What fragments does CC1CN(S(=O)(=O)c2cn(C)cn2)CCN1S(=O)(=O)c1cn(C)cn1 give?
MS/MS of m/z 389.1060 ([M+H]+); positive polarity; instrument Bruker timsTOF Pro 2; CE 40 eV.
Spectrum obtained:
|m/z|RelativeIntensity|
|:---|:---|
|145.0074|1.00|
|99.0924|0.34|
|389.1062|0.26|
|243.0916|0.16|
|174.0340|0.09|
|82.0528|0.09|
|83.0614|0.09|
|97.0768|0.08|
|188.0493|0.07|
|95.0609|0.07|
|81.0455|0.05|
|97.0407|0.05|
|129.0128|0.05|
|227.0587|0.04|
|82.0658|0.04|
|229.0757|0.04|
|245.1083|0.04|
|147.0222|0.03|
|307.0541|0.03|
|87.9850|0.03|
Collision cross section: 180.1
